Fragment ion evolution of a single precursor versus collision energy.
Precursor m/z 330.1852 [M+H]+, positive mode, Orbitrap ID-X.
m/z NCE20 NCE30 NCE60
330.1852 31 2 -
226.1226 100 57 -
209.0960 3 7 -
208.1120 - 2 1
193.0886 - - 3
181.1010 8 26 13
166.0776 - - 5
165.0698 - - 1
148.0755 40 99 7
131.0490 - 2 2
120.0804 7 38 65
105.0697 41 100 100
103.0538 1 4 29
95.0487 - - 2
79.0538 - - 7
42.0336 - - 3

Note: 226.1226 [C15H16NO+] is the top peak at low CE, replaced by 105.0697 [C8H9+] once the energy is high.
MS2 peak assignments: 226.1226 C15H16NO+; 181.1010 C14H13+; 148.0755 C9H10NO+; 120.0804 C8H10N+; 105.0697 C8H9+; 103.0538 C8H7+. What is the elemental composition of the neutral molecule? C23H23NO. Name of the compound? 2,2-diphenyl-N-(1-phenylethyl)propanamide. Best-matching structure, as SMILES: CC(NC(=O)C(C)(c1ccccc1)c1ccccc1)c1ccccc1.
